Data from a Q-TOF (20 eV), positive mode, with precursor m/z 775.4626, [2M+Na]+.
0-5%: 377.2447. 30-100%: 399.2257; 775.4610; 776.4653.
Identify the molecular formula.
C21H32N2O4
PRECURSOR_FORMULA:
C42H64N4NaO8+
Assign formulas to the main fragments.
399.2257 C21H32N2NaO4+
Ring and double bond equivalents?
7
